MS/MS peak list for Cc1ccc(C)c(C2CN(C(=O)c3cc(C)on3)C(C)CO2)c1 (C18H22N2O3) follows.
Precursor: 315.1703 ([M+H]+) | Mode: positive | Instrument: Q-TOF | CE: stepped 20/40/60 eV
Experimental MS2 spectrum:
84.045 10, 91.055 16, 109.040 16, 110.024 97, 119.086 20, 129.070 12, 131.079 39, 133.102 11, 146.097 18, 147.105 11, 156.083 14, 167.082 100, 168.077 14, 174.092 17, 188.144 11, 195.078 9, 200.108 10, 257.129 47, 315.171 49
